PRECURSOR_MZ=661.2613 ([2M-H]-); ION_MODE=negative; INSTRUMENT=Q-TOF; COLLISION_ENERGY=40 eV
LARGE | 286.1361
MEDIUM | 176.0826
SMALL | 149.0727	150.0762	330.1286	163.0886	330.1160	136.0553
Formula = C17H18FN3O3
Precursor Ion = C34H35F2N6O6-
Smiles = COCc1ncc2c(n1)CCN(C(C(=O)O)c1ccc(F)cc1)C2
